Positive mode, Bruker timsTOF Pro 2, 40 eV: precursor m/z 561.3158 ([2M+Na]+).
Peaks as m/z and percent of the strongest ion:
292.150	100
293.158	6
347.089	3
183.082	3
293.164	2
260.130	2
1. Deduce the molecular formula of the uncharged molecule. C14H23NO4
2. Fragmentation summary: 292.150 C14H23NNaO4+
3. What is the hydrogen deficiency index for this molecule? 4
4. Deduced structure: C=C(C)CC(C)C(=O)N1CCC(COC)(C(=O)O)C1
